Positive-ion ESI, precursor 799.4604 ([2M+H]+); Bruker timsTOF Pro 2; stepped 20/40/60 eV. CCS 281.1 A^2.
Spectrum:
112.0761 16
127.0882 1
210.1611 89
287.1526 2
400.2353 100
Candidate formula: C21H29N5O3
Proposed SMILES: COc1cc(-c2noc(CN3CCN(C(=O)N4CCCCC4)CC3)n2)ccc1C
